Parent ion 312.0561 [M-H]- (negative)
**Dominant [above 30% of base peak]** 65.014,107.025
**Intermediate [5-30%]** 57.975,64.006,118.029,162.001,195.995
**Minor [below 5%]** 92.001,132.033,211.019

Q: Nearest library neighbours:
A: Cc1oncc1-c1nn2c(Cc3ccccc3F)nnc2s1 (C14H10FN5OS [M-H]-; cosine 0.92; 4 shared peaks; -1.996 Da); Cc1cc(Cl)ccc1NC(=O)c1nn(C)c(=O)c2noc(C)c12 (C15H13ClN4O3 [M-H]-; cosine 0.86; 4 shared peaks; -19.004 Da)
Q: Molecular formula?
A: C14H11N5O2S
Q: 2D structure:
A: COc1ccc(-c2nnc3sc(-c4cnoc4C)nn23)cc1
Q: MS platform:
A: Orbitrap ID-X
Q: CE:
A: NCE 60
